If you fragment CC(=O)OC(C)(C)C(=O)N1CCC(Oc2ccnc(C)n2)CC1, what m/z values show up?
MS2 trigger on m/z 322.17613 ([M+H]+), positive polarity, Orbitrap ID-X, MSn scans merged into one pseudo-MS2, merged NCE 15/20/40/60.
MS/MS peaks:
     mass Intensity annotation
 42.03384        45    C2H4N+
 43.01770        26    C2H3O+
 55.05398        10     C4H7+
 56.04918        11    C3H6N+
 59.04891         5    C3H7O+
 69.03330         2    C4H5O+
 70.02857        51   C3H4NO+
 70.06503         3    C4H8N+
 82.06494         9    C5H8N+
 84.08051        94   C5H10N+
111.05510       100  C5H7N2O+
124.11198         3   C8H14N+
129.05446        10   C6H9O3+
152.10689         7  C9H14NO+
212.12841         9 C11H18NO3+
322.17553        13 C16H24N3O4+
